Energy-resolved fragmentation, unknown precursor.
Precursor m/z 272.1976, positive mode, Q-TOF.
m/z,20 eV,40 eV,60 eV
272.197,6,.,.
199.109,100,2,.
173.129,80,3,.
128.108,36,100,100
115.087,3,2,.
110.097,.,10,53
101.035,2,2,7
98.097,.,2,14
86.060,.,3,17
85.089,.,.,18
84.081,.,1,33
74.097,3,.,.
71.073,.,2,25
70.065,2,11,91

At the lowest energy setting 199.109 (C9H15N2O3+) is the base peak; at the highest, 128.108 (C7H14NO+) is.
{"adduct": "[M+H]+", "fragments": "199.109 C9H15N2O3+, 173.129 C8H17N2O2+, 128.108 C7H14NO+, 110.097 C7H12N+, 98.097 C6H12N+, 86.060 C4H8NO+, 85.089 C5H11N+, 84.081 C5H10N+", "formula": "C13H25N3O3", "smiles": "CC1CN(CC(=O)NC(=O)NC(C)(C)C)CC(C)O1"}
